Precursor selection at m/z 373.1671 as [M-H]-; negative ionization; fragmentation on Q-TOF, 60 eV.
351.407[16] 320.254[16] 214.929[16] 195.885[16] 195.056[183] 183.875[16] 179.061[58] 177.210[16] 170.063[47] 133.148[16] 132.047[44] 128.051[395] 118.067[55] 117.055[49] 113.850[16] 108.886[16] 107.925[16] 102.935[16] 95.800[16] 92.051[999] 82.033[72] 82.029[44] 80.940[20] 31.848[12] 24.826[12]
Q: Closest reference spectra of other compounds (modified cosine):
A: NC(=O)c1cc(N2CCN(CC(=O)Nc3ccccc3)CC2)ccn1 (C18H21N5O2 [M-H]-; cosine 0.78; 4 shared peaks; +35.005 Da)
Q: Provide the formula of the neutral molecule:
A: C22H22N4O2
Q: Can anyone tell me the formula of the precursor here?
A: C22H21N4O2-
Q: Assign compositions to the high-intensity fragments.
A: 179.061 C12H7N2-; 128.051 C9H6N-; 92.051 C6H6N-
Q: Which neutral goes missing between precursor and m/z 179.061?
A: C10H14N2O2
Q: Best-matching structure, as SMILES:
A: O=C(CN1CCN(C(=O)c2ccc3ncccc3c2)CC1)Nc1ccccc1
